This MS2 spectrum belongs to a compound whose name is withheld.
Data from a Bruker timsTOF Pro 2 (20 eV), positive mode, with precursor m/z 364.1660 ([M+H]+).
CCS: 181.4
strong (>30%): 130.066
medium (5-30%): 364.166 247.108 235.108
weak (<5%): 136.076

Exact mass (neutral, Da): 363.1583
Deduce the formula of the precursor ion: C21H22N3O3+
Label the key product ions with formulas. 247.108 C13H15N2O3+; 235.108 C12H15N2O3+; 136.076 C8H10NO+; 130.066 C9H8N+
Annotation, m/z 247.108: C13H15N2O3+
m/z 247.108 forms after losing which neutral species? C8H7N
Empirical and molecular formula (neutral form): C21H21N3O3
Rings/DBs: 13
Annotated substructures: amide; lactam; methoxy; benzene ring; indole
Predicted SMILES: COc1ccccc1N1CC(C(=O)NCc2cc3ccccc3[nH]2)CC1=O
